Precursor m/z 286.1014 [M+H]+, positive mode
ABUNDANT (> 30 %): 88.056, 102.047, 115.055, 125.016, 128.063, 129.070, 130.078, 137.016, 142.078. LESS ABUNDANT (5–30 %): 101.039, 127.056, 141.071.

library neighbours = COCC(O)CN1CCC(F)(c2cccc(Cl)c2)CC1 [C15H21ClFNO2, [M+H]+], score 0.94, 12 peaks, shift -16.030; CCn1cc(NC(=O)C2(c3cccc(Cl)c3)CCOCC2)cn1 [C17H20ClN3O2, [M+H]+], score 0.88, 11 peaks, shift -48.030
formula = C14H17ClFNO2
precursor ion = C14H18ClFNO2+
smiles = c1(Cl)cccc(C2(F)CCN(CCC(=O)O)CC2)c1
instrument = Bruker timsTOF Pro 2
collision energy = 60 eV
ccs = 166.2
